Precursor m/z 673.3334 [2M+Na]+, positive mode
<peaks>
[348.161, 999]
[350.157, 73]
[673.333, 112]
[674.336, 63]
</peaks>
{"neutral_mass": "325.1712", "formula": "C17H27NO3S", "rdbe": "5", "instrument": "Bruker timsTOF Pro 2", "collision_energy": "20 eV", "ccs": "258.5"}
